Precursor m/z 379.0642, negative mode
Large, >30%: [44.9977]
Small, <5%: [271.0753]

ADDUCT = [M+HCOO]-
CANDIDATE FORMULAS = C12H18N2O5S2 (+0.8 ppm), C15H21Cl2O2P (+1.1 ppm), C13H17ClFN2O3P (+3.2 ppm); 50 CHNOPSFCl formulas within 5 ppm
FORMULA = C12H18N2O5S2
GROUPS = sulfone, alcohol, sulfonamide, pyridine
SMILES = c1(S(=O)(=O)N2CCCC(O)CC2)ccc(S(C)(=O)=O)nc1
INSTRUMENT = Orbitrap ID-X
COLLISION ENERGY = NCE 20%
